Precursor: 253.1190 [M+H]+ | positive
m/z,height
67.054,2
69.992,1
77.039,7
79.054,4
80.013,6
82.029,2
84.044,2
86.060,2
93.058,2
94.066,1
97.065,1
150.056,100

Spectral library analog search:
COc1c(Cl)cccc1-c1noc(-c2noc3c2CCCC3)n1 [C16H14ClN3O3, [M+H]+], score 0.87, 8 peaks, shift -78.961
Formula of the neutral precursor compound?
C12H16N2O4
Output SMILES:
O=C(O)CCCNC(=O)c1noc2c1CCCC2
What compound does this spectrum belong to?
4-[(4,5,6,7-tetrahydro-1,2-benzoxazol-3-yl)formamido]butanoic acid
Instrument:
Bruker timsTOF Pro 2
Energy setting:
40 eV
Collision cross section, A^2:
156.2
